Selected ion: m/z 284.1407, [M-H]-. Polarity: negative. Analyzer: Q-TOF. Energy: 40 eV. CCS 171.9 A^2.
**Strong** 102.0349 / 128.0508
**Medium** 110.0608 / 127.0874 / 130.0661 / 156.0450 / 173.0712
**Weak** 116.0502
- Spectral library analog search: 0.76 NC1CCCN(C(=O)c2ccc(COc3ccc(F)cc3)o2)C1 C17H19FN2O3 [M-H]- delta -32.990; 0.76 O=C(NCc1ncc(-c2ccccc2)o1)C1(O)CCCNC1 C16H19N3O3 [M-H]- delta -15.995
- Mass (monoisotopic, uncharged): 285.1477
- Formula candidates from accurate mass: C8H21ClFN7O (-0.1 ppm), C16H19N3O2 (+0.9 ppm), C15H24ClNO2 (-5.5 ppm); 22 CHNOPSFCl formulas within 10 ppm
- State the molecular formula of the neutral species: C16H19N3O2
- Functional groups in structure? amide; lactam; nitrile; benzene ring
- Structure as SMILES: CC1NC(=O)CCC1NC(=O)CCc1ccc(C#N)cc1
